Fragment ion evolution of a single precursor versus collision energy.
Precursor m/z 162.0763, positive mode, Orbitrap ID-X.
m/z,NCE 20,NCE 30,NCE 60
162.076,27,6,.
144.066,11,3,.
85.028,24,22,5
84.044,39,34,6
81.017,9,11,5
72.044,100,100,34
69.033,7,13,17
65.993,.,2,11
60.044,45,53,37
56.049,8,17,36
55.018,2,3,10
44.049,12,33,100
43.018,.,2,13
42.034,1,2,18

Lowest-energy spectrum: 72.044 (C3H6NO+) on top. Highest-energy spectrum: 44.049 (C2H6N+) on top.
Name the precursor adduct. [M+H-H2O]+. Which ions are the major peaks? 144.066 C6H10NO3+; 85.028 C4H5O2+; 84.044 C4H6NO+; 72.044 C3H6NO+; 69.033 C4H5O+; 60.044 C2H6NO+; 56.049 C3H6N+; 55.018 C3H3O+. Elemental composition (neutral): C6H13NO5. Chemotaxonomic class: Carbohydrates and carbohydrate conjugates. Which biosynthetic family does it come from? Carbohydrates; Aminosugars and aminoglycosides; Aminosugars. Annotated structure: NC(C=O)C(O)C(O)C(O)CO. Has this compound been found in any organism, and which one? Escherichia coli.
